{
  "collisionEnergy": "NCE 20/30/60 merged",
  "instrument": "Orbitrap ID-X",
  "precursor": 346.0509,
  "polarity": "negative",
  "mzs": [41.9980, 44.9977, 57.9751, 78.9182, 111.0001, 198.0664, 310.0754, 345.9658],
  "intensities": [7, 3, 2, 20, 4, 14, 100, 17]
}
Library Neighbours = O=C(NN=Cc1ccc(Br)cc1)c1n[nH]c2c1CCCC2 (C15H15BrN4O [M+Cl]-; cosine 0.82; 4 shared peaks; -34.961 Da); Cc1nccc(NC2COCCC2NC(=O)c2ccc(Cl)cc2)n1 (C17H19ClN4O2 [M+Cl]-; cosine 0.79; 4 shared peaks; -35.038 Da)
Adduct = [M+Cl]-
Candidate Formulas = C8H18N5O4PS (-0.7 ppm), C18H9N5O (+2.5 ppm), C17H14ClN3O (-3.3 ppm), C12H16F3NO3S (+3.9 ppm); 28 CHNOPSFCl formulas within 5 ppm
Formula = C17H14ClN3O
Precursor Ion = C17H14Cl2N3O-
Fragments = 198.0664 C11H8N3O-, 111.0001 C6H4Cl-, 41.9980 CNO-
Diagnostic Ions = 41.9980 = cyanate
Smiles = Cc1nc2ccc(NC(=O)c3ccc(Cl)cc3)cc2nc1C
